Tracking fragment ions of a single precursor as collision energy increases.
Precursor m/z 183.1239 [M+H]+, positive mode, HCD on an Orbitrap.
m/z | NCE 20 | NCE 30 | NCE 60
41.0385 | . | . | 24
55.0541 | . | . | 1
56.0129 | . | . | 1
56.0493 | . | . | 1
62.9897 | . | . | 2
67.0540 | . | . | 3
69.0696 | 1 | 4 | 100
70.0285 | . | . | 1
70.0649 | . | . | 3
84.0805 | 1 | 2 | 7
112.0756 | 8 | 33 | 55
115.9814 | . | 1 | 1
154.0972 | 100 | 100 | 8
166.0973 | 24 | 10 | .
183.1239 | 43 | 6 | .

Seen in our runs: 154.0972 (C7H12N3O+) tops the low-energy scan, 69.0696 (C5H9+) tops the high-energy scan.
Fragment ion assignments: 166.0973 C8H12N3O+; 154.0972 C7H12N3O+; 69.0696 C5H9+; 41.0385 C3H5+. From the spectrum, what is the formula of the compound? C8H14N4O. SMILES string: C(N)c1nnc(N2CCCCC2)o1.
